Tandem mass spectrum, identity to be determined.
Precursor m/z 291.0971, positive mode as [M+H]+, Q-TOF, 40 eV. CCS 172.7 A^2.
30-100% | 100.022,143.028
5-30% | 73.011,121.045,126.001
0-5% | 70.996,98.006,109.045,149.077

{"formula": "C15H15FN2OS", "smiles": "c1cc(F)ccc1C1(NC(=O)c2scnc2C)CCC1", "name": "N-[1-(4-fluorophenyl)cyclobutyl]-4-methyl-1,3-thiazole-5-carboxamide"}
